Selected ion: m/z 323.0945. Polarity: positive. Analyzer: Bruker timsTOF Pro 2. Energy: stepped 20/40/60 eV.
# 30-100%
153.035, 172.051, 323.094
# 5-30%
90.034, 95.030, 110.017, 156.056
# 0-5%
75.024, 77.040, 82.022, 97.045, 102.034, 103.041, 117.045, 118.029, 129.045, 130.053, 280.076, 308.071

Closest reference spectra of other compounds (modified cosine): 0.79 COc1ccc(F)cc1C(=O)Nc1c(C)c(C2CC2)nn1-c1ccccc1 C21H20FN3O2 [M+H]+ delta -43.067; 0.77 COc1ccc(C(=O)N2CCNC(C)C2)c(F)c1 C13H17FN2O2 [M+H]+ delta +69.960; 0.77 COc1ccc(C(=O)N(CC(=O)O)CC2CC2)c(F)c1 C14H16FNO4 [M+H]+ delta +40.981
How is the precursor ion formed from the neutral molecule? [M+H]+
Formula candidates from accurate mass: C9H13ClF2N8O (+1.0 ppm), C17H11FN4O2 (+1.9 ppm), C9H16ClFN8S (-5.9 ppm); 73 CHNOPSFCl formulas within 10 ppm
Anyone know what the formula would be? C17H11FN4O2
Output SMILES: COc1ccc(-c2nc(-c3ccc4nccnc4c3)no2)c(F)c1
